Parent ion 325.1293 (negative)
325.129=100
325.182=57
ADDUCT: [M-H]-
FORMULA: C17H18N4O3
RDBE: 11
INSTRUMENT: Orbitrap ID-X
COLLISION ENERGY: 20% (normalized)
